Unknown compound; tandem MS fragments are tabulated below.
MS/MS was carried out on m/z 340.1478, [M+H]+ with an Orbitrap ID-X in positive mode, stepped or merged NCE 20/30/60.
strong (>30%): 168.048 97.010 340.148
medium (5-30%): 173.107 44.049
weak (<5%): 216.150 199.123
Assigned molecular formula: C19H21N3OS. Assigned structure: Cc1nn(CCNC(=O)Cc2cccs2)c(C)c1-c1ccccc1.
